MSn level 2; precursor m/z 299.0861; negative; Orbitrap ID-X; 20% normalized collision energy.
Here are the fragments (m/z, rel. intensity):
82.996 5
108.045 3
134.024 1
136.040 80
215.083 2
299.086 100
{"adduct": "[M-H]-", "neutral_mass": "300.0932", "formula": "C16H16N2O2S", "rdbe": "10"}
